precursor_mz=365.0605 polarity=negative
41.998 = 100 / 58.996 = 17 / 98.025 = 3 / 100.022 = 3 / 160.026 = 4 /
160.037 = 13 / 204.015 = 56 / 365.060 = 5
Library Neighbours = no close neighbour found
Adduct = [M-H]-
Neutral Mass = 366.0684
Formula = C14H17F3N2O2S2
Precursor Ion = C14H16F3N2O2S2-
Groups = alcohol, urea, thioether, benzene ring, trifluoromethyl
Smiles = O=C(NCC1(O)CSCCSC1)Nc1ccc(C(F)(F)F)cc1
Instrument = Orbitrap ID-X, MSn scans merged into one pseudo-MS2
Collision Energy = merged NCE 15/20/40/60
